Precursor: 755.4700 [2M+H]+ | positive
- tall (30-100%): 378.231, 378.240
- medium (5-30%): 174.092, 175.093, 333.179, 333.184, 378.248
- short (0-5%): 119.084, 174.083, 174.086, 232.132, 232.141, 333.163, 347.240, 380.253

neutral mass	377.2315
formula	C20H31N3O4
groups	carboxylic acid, amide, tertiary amine, benzene ring, morpholine
name	2-{N-[2-(dimethylamino)ethyl]-1-{4-[(2,6-dimethylmorpholin-4-yl)methyl]phenyl}formamido}acetic acid
smiles	CC1CN(Cc2ccc(C(=O)N(CCN(C)C)CC(=O)O)cc2)CC(C)O1
instrument	Bruker timsTOF Pro 2
collision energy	20/40/60 eV combined
ccs	274.5
